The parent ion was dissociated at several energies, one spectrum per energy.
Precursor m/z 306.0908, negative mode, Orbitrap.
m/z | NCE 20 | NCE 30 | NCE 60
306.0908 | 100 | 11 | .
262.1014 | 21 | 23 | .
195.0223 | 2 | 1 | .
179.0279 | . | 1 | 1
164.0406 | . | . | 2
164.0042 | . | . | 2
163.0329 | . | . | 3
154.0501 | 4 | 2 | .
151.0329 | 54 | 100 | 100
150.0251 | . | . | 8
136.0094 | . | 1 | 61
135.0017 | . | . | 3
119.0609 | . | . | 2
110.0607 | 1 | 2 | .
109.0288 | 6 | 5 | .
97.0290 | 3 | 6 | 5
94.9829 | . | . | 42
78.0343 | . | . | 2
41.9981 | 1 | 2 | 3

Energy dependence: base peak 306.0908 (C14H16N3O3S-) at low CE -> 151.0329 (C7H7N2S-) at high CE.
1. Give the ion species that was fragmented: [M-H]-
2. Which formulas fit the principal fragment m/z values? 262.1014 C13H16N3OS-; 151.0329 C7H7N2S-; 136.0094 C6H4N2S-
3. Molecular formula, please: C14H17N3O3S
4. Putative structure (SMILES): c1(C(=O)N2CCC(CC(=O)O)C2)cc2c(C)nn(C)c2s1
